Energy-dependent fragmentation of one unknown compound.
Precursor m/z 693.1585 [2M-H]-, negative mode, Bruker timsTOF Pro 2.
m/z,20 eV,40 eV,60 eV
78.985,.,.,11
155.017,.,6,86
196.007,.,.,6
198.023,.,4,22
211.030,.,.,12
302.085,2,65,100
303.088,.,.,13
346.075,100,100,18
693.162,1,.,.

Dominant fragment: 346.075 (C17H16NO5S-) at low energy, 302.085 (C16H16NO3S-) at high energy.
1. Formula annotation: C17H17NO5S
2. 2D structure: CS(=O)(=O)c1cccc(C(=O)NC(Cc2ccccc2)C(=O)O)c1
